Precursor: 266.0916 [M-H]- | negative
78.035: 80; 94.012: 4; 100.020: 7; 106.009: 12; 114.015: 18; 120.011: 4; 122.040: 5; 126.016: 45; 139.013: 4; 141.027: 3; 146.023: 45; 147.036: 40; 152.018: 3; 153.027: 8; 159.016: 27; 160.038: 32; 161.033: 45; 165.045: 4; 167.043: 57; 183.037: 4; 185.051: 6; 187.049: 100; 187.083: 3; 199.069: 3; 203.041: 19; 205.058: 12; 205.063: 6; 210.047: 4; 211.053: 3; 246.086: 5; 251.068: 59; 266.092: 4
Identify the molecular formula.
C13H12F3N3
Fragment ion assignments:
251.068 C12H8F3N3-; 187.049 C8H6F3N2-; 167.043 C8H5F2N2-; 161.033 C6H4F3N2-; 147.036 C8H4FN2-; 146.023 C6H3F3N-; 126.016 C6H2F2N-; 78.035 C5H4N-
Which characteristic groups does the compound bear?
pyridine, trifluoromethyl
Write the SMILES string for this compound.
FC(F)(F)c1ccc(NC(C)c2ccncc2)nc1
What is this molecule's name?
N-[1-(pyridin-4-yl)ethyl]-5-(trifluoromethyl)pyridin-2-amine
Instrument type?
Bruker timsTOF Pro 2
Which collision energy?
40 eV
Collision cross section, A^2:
156.6
